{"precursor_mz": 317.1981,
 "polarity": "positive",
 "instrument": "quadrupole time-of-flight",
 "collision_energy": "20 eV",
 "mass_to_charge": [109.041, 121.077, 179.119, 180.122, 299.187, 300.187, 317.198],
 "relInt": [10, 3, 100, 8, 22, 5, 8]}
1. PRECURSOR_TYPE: [M+H]+
2. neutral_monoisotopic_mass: 316.1899
3. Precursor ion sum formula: C17H25N4O2+
4. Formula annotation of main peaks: 299.187 C17H23N4O+; 179.119 C10H15N2O+; 109.041 C5H5N2O+
5. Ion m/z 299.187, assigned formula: C17H23N4O+
6. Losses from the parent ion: H2O (water) to 299.187
7. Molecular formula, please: C17H24N4O2
8. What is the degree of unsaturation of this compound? 8
9. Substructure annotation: amide; alcohol; pyridine; pyrazole
10. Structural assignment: CCC(CC)n1ncc(C(=O)NC(CO)c2ccccn2)c1C
11. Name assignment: N-[2-hydroxy-1-(pyridin-2-yl)ethyl]-5-methyl-1-(pentan-3-yl)-1H-pyrazole-4-carboxamide
